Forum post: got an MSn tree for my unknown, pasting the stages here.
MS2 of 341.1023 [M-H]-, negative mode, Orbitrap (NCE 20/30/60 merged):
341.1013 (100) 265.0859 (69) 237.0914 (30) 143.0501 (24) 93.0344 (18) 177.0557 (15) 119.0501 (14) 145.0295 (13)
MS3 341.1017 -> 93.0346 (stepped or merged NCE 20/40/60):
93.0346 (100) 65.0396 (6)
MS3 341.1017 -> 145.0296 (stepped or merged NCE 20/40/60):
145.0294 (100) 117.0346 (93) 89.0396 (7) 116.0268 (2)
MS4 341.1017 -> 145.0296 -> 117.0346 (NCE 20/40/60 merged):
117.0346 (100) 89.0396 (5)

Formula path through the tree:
C19H17O6- -(C13H12O5)-> C6H5O-
C19H17O6- -(C10H12O4)-> C9H5O2- -(CO)-> C8H5O-
Based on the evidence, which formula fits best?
C19H18O6
Structure, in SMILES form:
COC(=O)C1C(c2ccc(O)cc2)C(C(=O)O)C1c1ccc(O)cc1
